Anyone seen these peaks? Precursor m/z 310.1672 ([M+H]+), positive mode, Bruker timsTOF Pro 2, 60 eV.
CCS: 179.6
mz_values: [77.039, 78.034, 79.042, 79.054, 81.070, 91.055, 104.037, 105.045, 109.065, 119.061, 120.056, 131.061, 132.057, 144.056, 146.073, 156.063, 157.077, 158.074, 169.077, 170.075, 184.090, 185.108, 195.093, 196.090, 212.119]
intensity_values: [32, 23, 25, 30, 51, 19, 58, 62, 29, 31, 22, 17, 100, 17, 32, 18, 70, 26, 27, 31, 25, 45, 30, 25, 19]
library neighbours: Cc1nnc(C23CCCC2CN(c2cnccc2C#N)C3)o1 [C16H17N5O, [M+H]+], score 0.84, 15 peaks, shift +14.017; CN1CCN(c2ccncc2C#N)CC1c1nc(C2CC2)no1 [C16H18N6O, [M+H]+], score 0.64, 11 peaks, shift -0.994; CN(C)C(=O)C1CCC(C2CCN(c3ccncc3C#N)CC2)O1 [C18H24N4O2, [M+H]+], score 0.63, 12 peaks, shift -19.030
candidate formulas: C17H19N5O (+3.1 ppm), C17H27NS2 (+4.6 ppm), C12H25FN3O3P (-5.9 ppm), C12H19F4N5 (+7.3 ppm), C16H23NO5 (+7.4 ppm); 20 CHNOPSFCl formulas within 10 ppm
formula: C17H19N5O
fragments: 157.077 C10H9N2+; 132.057 C7H6N3+; 105.045 C6H5N2+
rdbe: 11
smiles: CCc1nnc(C23CCCC2CN(c2cnccc2C#N)C3)o1
